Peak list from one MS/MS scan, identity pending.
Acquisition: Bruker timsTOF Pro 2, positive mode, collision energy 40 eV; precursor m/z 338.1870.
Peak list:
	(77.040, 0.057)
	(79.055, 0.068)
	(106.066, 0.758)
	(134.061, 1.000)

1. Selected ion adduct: [M+H]+
2. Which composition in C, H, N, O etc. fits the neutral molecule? C20H23N3O2
3. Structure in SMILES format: CC(=O)N1CC(C)CN(C(=O)c2ccc(C)nc2C)c2ccccc21
